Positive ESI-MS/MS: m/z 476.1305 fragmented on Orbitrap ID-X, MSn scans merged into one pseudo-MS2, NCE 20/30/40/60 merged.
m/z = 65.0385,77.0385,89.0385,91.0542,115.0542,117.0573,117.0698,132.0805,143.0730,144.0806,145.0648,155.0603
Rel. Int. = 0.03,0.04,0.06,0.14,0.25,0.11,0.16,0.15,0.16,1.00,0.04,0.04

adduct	[M+H]+
formula	C22H25N3O5S2
diagnostic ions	77.0385 = phenyl
groups	amide, sulfone, secondary amine, benzene ring, indole
smiles	CC(=O)Nc1ccc(S(=O)(=O)C2CS(=O)(=O)CC2NCCc2c[nH]c3ccccc23)cc1
